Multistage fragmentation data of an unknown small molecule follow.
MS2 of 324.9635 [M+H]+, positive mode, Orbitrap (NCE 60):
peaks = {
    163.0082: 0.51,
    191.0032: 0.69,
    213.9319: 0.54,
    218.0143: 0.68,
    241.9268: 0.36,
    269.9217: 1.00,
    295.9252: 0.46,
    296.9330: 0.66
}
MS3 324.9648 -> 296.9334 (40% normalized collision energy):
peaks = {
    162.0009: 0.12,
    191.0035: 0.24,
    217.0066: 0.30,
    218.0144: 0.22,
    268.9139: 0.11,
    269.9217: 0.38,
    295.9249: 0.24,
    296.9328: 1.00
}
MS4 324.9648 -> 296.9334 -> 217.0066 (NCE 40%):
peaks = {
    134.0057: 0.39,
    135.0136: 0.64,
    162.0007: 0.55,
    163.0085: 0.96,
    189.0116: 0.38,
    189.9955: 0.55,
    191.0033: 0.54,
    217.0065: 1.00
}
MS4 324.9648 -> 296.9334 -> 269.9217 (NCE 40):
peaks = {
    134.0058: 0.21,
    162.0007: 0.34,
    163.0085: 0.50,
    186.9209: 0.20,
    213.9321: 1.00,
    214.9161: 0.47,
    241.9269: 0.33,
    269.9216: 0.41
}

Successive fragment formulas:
C12H10BrN2O2S+ -(C2H4)-> C10H6BrN2O2S+ -(BrH)-> C10H5N2O2S+
C12H10BrN2O2S+ -(C2H4)-> C10H6BrN2O2S+ -(CHN)-> C9H5BrNO2S+
- Proposed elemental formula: C12H9BrN2O2S
- Elucidated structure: CCOc1c(Br)ccc2c1sc1nc[nH]c(=O)c12
